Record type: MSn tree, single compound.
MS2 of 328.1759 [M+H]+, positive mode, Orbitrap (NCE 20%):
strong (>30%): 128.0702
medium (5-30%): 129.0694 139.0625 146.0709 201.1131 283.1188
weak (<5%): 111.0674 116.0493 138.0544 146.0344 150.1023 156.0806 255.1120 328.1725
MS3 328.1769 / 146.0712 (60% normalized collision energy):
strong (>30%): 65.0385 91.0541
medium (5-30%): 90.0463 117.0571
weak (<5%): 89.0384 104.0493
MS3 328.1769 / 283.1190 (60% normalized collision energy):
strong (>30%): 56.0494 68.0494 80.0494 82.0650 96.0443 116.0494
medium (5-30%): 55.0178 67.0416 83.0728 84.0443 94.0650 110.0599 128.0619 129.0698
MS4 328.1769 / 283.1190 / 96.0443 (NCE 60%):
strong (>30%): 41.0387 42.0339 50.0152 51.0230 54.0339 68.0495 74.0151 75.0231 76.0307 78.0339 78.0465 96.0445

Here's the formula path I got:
C17H22N5O2+, minus C9H14N2O2 gives C8H8N3+
C17H22N5O2+, minus C2H7N gives C15H15N4O2+, minus C10H9N3O gives C5H6NO+
FORMULA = C17H21N5O2
SMILES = CCNC(=O)CCC(=O)N1CC(n2cc(-c3ccccc3)nn2)C1
